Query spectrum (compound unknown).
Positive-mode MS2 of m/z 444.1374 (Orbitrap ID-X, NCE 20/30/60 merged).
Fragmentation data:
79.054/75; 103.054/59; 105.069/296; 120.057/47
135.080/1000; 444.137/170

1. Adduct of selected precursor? [M+H]+
2. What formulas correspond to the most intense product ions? 135.080 C9H11O+; 105.069 C8H9+; 103.054 C8H7+; 79.054 C6H7+
3. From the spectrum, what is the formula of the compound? C25H21N3O3S
4. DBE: 17
5. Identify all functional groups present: methoxy; benzene ring; pyridine; thiophene; pyrimidine
6. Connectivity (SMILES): C(Cc1ccc(OC)cc1)n1c(-c2cccs2)nc2c(c(=O)c3ccccc3n2C)c1=O
